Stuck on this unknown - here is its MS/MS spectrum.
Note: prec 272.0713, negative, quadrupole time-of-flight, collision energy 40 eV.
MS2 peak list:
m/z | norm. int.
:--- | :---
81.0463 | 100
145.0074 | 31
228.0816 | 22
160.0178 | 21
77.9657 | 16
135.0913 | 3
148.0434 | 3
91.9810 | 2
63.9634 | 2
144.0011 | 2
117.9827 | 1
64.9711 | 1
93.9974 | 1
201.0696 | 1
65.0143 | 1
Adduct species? [M-H]-
Interpreted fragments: 228.0816 C9H14N3O2S-; 160.0178 C4H6N3O2S-; 145.0074 C4H5N2O2S-; 81.0463 C4H5N2-; 77.9657 NO2S-
Interpret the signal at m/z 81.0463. C4H5N2-
Which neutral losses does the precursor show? CO2 (carbon dioxide) to 228.0816
From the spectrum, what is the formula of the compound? C10H15N3O4S
What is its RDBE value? 5
Structure, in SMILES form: Cn1cc(S(=O)(=O)N2CCCC(C(=O)O)C2)cn1
